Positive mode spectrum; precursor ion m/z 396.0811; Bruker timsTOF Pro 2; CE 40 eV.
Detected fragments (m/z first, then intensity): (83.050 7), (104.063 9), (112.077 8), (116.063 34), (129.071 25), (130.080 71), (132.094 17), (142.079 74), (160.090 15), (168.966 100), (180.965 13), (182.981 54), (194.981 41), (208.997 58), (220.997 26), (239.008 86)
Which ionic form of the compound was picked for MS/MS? [M+H]+
What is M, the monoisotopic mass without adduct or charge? 395.0732
Deduce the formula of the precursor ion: C18H23BrNO4+
Major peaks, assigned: 239.008 C11H12BrO+, 220.997 C11H10Br+, 208.997 C10H10Br+, 194.981 C9H8Br+, 182.981 C8H8Br+, 168.966 C7H6Br+, 142.079 C11H10+, 130.080 C10H10+
Annotation, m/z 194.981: C9H8Br+
Anyone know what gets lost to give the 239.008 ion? C7H11NO3
Which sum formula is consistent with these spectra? C18H22BrNO4
RDBE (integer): 8
Detected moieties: carboxylic acid; amide; benzene ring; piperidine; aryl bromide
SMILES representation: O=C(O)C1CCN(C(=O)C2(c3cccc(Br)c3)CCOCC2)CC1
Record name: 1-[4-(3-bromophenyl)oxane-4-carbonyl]piperidine-4-carboxylic acid
